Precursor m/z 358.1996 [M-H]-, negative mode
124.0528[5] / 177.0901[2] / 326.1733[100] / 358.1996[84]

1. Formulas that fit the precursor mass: C17H25N7O2 (-0.3 ppm), C19H28F3NO2 (-0.9 ppm), C17H33N3OS2 (+1.0 ppm), C12H28F3N7S (-2.8 ppm), C12H25F4N7O (+3.4 ppm); 34 CHNOPSFCl formulas within 10 ppm
2. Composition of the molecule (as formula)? C17H25N7O2
3. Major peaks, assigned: 326.1733 C16H20N7O-, 124.0528 C5H6N3O-
4. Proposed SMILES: COC1CC(CNC(=O)Cn2ccnc2)N(c2cc(N(C)C)ncn2)C1
5. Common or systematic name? N-{[(2R,4R)-1-[6-(dimethylamino)pyrimidin-4-yl]-4-methoxypyrrolidin-2-yl]methyl}-2-(1H-imidazol-1-yl)acetamide
6. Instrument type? Bruker timsTOF Pro 2
7. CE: 20 eV
8. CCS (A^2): 190.8
